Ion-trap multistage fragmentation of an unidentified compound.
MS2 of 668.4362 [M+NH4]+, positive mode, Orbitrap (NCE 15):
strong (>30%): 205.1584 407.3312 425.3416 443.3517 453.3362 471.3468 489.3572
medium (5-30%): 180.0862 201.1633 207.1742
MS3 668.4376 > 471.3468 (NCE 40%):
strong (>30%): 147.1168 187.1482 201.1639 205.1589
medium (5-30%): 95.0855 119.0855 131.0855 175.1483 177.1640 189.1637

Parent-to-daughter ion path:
C36H62NO10+ -(C6H15NO6)-> C30H47O4+
{"formula": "C36H58O10", "class": "Terpene glycosides", "np_class": "Terpenoids / Triterpenoids", "smiles": "CC1CCC2(C(=O)OC3OC(CO)C(O)C(O)C3O)CCC3(C)C(=CCC4C5(C)CC(O)C(O)C(C)(C)C5CCC43C)C2C1(C)O"}
